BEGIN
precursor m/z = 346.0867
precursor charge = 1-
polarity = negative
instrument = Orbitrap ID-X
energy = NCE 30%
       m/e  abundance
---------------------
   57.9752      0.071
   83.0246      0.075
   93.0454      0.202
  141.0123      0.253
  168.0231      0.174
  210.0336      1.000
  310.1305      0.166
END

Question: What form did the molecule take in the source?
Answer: [M-H]-
Question: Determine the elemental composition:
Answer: C16H17N3O4S
Question: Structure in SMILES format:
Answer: COc1ccc2c(c1)OCCN(C(=O)c1csc(NC(C)=O)n1)C2
